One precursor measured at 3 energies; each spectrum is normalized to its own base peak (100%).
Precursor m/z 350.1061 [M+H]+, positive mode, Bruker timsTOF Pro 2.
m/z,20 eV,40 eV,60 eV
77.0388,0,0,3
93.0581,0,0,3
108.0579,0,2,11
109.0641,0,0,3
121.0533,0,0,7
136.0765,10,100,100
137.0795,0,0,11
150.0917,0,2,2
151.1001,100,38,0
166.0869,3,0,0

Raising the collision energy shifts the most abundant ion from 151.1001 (C9H13NO+) to 136.0765 (C8H10NO+).
{"fragments": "151.1001 C9H13NO+; 136.0765 C8H10NO+; 108.0579 C7H8O+", "formula": "C17H19NO5S", "smiles": "CCN(c1cccc(OC)c1)S(=O)(=O)c1ccc(CC(=O)O)cc1"}
